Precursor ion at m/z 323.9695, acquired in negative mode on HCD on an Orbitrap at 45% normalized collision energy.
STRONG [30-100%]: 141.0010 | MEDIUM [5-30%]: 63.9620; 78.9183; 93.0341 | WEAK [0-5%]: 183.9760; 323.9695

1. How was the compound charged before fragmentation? [M-H]-
2. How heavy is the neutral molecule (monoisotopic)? 324.9772
3. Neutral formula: C13H12BrNO2S
4. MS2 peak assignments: 141.0010 C6H5O2S-; 78.9183 Br-; 63.9620 O2S-
5. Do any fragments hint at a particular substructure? 78.9183 = bromide
6. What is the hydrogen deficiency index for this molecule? 8
7. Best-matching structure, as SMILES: Cc1cc(Br)ccc1NS(=O)(=O)c1ccccc1
